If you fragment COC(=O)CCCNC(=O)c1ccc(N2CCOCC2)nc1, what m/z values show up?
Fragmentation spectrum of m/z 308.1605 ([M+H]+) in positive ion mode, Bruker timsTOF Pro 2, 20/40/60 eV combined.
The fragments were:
```
78.0343(4%)
92.0500(3%)
119.0609(7%)
120.0576(8%)
147.0559(21%)
149.0715(3%)
164.0863(5%)
191.0821(36%)
264.1352(7%)
308.1623(100%)
```
